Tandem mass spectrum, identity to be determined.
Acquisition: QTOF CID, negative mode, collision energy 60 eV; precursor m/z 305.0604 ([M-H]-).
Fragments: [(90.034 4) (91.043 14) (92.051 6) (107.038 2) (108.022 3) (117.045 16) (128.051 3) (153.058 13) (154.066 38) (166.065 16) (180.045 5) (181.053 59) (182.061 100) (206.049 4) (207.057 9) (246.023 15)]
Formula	C14H14N2O4S
Smiles	COc1ccccc1S(=O)(=O)Nc1ccccc1C(N)=O
